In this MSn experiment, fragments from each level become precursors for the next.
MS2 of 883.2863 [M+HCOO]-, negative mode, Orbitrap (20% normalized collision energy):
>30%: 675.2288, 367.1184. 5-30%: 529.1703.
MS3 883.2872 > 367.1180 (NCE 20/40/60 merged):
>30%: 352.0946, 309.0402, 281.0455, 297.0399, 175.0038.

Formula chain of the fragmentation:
C40H51O22- -(C19H32O16)-> C21H19O6-
1. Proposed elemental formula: C39H50O20
2. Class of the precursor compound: Phenylpropanoids and polyketides > Flavonoids
3. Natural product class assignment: Shikimates and Phenylpropanoids > Flavonoids > Flavonols
4. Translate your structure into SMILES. COc1ccc(-c2oc3c(CC=C(C)C)c(OC4OC(CO)C(O)C(O)C4O)cc(O)c3c(=O)c2OC2OC(C)C(O)C(OC3OC(CO)C(O)C(O)C3O)C2O)cc1
5. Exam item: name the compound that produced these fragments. Epimedin A1
